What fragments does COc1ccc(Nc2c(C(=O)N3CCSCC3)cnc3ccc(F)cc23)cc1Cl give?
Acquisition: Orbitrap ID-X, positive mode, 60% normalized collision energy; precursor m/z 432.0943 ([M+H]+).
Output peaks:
tall (over 30%):
294.0804	286.0309	279.0568
medium (5 to 30%):
329.0490	314.0256	298.0308	293.0725	265.0773	251.0618	104.0525
